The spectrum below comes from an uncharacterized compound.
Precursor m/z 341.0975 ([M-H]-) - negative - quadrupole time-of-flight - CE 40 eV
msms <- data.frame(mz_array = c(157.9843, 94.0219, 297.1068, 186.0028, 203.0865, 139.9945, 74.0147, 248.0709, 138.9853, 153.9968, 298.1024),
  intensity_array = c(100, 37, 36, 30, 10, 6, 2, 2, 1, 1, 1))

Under [M-H]-, neutral M equals 341.0975 + 1.0073 = 342.1048 Da.
Formula: C15H19FN2O4S, -0.5 ppm, RDBE 7 (one of 91 candidates at 10 ppm).
MS2 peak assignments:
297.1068 C14H18FN2O2S-, loss of carbon dioxide (CO2)
203.0865 C8H15N2O2S-, loss of C7H3FO2
186.0028 C7H5FNO2S-, loss of C8H13NO2
157.9843 C6H3FO2S-, loss of C9H15N2O2
94.0219 C6H3F-, loss of C9H15N2O4S
Suggested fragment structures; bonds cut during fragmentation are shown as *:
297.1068 *c1ccc(S(=O)(=O)N2CCC23CCN(C)CC3)c(F)c1
203.0865 *S(=O)(=O)N1CCC12CCN(C)CC2
157.9843 *c1ccc(S(*)(=O)=O)c(F)c1
94.0219 *c1ccc(*)c(F)c1
This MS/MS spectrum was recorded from CN1CCC2(CC1)CCN2S(=O)(=O)c1ccc(C(=O)O)cc1F, which has the formula C15H19FN2O4S.
